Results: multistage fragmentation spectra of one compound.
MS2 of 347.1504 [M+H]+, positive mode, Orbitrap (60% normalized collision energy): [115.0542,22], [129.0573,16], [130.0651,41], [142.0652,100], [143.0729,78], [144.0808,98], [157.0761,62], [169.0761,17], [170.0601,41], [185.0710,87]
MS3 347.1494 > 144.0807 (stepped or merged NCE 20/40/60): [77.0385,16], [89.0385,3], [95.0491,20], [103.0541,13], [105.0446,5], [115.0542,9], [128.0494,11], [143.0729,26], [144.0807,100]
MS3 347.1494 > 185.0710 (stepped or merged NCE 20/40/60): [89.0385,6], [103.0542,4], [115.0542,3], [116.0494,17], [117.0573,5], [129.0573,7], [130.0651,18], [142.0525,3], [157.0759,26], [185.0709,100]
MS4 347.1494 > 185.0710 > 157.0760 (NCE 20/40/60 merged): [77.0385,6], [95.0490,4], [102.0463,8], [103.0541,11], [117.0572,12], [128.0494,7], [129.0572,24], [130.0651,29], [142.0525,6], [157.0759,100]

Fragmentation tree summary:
C20H19N4O2+ -(C10H9N3O2)-> C10H10N+
C20H19N4O2+ -(C9H10N2O)-> C11H9N2O+ -(CO)-> C10H9N2+
{"formula": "C20H18N4O2", "smiles": "CC(=O)Nc1ccc(C=NNC(=O)c2cc3ccccc3nc2C)cc1"}
